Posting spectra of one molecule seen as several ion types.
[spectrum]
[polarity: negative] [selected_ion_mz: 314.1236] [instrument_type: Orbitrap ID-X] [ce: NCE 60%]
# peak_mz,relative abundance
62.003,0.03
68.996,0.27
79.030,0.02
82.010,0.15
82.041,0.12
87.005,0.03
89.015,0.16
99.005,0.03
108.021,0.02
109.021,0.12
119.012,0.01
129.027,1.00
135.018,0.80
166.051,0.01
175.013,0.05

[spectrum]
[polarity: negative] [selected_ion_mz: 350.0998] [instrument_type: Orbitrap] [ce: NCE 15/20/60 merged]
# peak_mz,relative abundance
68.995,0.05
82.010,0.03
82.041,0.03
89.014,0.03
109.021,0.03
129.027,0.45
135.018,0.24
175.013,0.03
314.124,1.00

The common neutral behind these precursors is 315.1309 from 314.1236 as [M-H]-, 315.1304 from 350.0998 as [M+Cl]-.
formula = C13H16F3N5O
fragments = from the [M-H]- precursor, 135.018 C4H2F3N2-; 129.027 C5H3F2N2-; 109.021 C5H2FN2-; 89.015 C5HN2-; 68.996 CF3-
smiles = CCCCn1nccc1NC(=O)Cn1ccc(C(F)(F)F)n1
